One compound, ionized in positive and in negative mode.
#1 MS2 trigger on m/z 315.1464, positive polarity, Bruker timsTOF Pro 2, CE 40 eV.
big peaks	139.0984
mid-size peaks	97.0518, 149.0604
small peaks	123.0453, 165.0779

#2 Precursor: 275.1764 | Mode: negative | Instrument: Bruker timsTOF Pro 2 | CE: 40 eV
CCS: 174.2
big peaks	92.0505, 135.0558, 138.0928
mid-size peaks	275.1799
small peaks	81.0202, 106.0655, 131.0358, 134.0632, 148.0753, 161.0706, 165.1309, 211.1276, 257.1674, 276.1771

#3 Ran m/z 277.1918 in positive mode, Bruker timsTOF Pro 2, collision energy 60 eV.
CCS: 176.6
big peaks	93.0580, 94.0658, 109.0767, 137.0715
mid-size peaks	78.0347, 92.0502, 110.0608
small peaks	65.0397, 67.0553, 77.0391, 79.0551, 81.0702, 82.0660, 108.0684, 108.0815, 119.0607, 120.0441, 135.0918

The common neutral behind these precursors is 276.1832 from 315.1464 as [M+K]+; 276.1837 from 275.1764 as [M-H]-; 276.1845 from 277.1918 as [M+H]+.
What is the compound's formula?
C16H24N2O2
Label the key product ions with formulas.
from the [M-H]- precursor, 138.0928 C8H12NO-; 135.0558 C7H7N2O-; 92.0505 C6H6N-
Give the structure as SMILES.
C1CCCC(C(CCO)NC(=O)c2ccnc(C)c2)C1
